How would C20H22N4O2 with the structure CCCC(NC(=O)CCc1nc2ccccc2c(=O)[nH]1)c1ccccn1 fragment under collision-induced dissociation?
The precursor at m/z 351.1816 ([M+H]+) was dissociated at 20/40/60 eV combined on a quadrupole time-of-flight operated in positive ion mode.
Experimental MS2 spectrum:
92.050(0.11); 93.057(0.15); 132.045(0.10); 134.097(0.78); 151.124(0.83); 173.072(0.87); 201.067(1.00); 351.181(0.16)
Collision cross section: 184.1
